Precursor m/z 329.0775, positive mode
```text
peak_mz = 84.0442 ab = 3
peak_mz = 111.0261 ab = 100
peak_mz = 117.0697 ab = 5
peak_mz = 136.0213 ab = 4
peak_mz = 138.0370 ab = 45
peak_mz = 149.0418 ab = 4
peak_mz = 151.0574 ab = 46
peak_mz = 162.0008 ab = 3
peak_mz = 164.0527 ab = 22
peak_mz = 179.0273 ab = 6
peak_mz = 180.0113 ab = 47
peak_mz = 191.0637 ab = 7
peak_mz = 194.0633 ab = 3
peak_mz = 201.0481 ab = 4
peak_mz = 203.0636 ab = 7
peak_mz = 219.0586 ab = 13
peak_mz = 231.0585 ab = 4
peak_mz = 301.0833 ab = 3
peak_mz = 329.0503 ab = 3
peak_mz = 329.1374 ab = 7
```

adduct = [M+H]+
formula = C17H16N2OS2
groups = amide; benzene ring; thiophene; thiazole
smiles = O=C(c1nc2ccccc2s1)N(CCc1cccs1)C1CC1
instrument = Orbitrap ID-X
collision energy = 30% (normalized)
